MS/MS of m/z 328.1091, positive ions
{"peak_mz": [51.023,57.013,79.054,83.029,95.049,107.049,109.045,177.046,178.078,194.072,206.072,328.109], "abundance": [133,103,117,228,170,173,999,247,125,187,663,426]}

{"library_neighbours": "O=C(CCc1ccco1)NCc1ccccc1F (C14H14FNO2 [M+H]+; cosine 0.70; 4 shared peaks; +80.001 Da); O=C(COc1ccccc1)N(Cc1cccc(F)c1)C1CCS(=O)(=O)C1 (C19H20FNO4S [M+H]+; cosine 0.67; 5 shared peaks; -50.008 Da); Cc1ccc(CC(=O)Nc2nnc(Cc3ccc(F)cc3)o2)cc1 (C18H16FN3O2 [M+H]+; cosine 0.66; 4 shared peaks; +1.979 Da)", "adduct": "[M+H]+", "neutral_mass": "327.1019", "formula": "C17H14FN3O3", "smiles": "O=C(COc1ccccc1)Nc1nnc(Cc2ccc(F)cc2)o1", "instrument": "Orbitrap ID-X, MSn scans merged into one pseudo-MS2", "collision_energy": "NCE 20/30/40/60 merged"}
